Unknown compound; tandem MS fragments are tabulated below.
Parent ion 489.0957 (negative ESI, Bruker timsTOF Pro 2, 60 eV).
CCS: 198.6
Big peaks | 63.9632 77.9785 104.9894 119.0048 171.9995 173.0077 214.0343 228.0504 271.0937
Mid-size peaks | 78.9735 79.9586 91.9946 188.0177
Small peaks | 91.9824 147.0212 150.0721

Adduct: [M+HCOO]-
Formula: C19H22F2N2O4S2
Groups: sulfonamide; benzene ring; piperazine; aryl fluoride
Smiles: S(=O)(=O)(Cc1ccc(F)cc1)N1CCN(S(=O)(=O)Cc2ccc(F)cc2)C(C)C1
